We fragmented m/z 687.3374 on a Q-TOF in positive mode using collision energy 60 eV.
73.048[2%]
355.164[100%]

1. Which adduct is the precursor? [2M+Na]+
2. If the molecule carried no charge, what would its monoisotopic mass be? 332.1736
3. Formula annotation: C18H24N2O4
4. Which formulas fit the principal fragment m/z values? 355.164 C18H24N2NaO4+
